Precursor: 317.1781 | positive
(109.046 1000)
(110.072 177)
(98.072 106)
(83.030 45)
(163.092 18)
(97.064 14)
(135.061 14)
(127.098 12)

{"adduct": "[M+H]+", "candidate_formulas": "C15H26FN2O2P (-2.4 ppm), C17H21FN4O (+2.8 ppm), C18H30Cl2 (-5.2 ppm), C12H27F2N2O3P (-6.0 ppm); 24 CHNOPSFCl formulas within 10 ppm", "formula": "C17H21FN4O", "fragments": "109.046 C7H6F+; 98.072 C4H8N3+", "diagnostic_ions": "109.046 = fluorobenzyl", "name": "1-(4-fluorophenyl)-N-[2-(4-methyl-4H-1,2,4-triazol-3-yl)ethyl]cyclopentane-1-carboxamide", "smiles": "Cn1cnnc1CCNC(=O)C1(c2ccc(F)cc2)CCCC1", "instrument": "Bruker timsTOF Pro 2", "collision_energy": "60 eV", "ccs": "176.8"}
